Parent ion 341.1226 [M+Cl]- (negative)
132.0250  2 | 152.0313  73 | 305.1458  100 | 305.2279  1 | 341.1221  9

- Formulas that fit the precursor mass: C12H23FN4O2S (+2.0 ppm), C17H20F2N2O (-3.8 ppm), C16H28Cl2O (+4.8 ppm); 11 CHNOPSFCl formulas within 5 ppm
- What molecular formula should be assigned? C17H20F2N2O
- Which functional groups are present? amide; benzene ring; indole; aryl fluoride
- Identify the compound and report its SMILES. CC1(C)CCC(NC(=O)c2cc3c(F)cc(F)cc3[nH]2)CC1
- MS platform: Orbitrap ID-X
- CE: merged NCE 15/20/60
